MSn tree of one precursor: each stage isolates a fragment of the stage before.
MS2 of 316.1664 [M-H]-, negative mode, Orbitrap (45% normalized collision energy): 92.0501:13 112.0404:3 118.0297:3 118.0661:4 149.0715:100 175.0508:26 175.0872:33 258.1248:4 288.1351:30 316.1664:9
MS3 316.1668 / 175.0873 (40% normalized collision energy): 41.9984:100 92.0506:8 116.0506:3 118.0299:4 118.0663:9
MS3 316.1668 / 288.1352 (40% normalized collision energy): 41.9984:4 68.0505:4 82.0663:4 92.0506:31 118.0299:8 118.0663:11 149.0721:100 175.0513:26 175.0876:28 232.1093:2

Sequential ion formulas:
C17H22N3O3-, minus C7H11NO2 gives C10H11N2O-
C17H22N3O3-, minus C2H4 gives C15H18N3O3-
Chemical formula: C17H23N3O3. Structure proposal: C1CN(C2(C(=O)Nc3cccc(C(=O)NC)c3)CCC2)CCO1. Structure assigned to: N-methyl-3-[1-(morpholin-4-yl)cyclobutaneamido]benzamide.
